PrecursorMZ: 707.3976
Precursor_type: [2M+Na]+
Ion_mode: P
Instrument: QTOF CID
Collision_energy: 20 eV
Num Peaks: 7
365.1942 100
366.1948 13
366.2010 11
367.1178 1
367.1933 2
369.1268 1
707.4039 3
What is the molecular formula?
C19H26N4O2
double_bond_equivalents:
9
